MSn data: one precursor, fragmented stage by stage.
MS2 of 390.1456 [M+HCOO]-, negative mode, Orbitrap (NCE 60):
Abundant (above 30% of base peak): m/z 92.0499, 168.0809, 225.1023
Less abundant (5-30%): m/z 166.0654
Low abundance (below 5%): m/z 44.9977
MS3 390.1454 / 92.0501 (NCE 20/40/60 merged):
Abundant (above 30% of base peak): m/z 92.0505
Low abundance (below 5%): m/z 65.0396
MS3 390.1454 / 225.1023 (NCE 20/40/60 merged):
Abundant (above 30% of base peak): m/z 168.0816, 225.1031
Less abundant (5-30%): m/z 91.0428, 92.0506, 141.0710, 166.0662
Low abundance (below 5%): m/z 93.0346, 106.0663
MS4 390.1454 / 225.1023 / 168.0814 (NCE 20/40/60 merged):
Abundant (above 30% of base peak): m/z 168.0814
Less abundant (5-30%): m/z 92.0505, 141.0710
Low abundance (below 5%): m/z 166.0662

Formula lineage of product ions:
C22H20N3O4-, minus C16H14N2O4 gives C6H6N-
C22H20N3O4-, minus C8H7NO3 gives C14H13N2O-, minus C2H3NO gives C12H10N-
1. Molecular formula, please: C21H19N3O2
2. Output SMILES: CN(C(=O)c1cccc(NC(=O)Nc2ccccc2)c1)c1ccccc1
3. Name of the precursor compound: 3-[(anilinocarbonyl)amino]-N-methyl-N-phenylbenzamide
